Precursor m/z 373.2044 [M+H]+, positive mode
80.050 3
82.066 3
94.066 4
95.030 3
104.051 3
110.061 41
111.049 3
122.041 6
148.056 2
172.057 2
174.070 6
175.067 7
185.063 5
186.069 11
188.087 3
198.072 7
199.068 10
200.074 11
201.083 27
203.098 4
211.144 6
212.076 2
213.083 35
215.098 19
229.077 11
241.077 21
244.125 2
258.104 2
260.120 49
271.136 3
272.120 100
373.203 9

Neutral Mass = 372.1962
Candidate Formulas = C19H32O5S (+0.2 ppm), C22H29ClN2O (+0.8 ppm), C20H25FN4O2 (+2.6 ppm), C16H34Cl2N2O3 (+6.7 ppm); 63 CHNOPSFCl formulas within 10 ppm
Formula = C20H25FN4O2
Fragments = 272.120 C15H15FN3O+, 260.120 C14H15FN3O+, 213.083 C13H10FN2+
Smiles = n1cc(C2C(CNC(=O)C(C)(C)C)CC(=O)N2C)cn1-c1ccc(F)cc1
Instrument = Bruker timsTOF Pro 2
Collision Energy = stepped 20/40/60 eV
Ccs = 198.6
